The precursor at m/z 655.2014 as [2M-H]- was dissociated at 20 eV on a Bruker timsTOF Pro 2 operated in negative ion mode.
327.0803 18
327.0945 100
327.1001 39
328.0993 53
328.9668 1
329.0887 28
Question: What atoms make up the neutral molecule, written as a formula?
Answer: C13H20N4O2S2
